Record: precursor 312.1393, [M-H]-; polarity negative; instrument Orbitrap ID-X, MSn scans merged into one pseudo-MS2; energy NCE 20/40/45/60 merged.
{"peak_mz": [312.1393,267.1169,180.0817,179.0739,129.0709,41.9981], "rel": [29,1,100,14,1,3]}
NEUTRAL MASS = 313.1467
FORMULA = C22H19NO
SMILES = O=C(CCc1ccccc1)Nc1ccc2c(c1)Cc1ccccc1-2
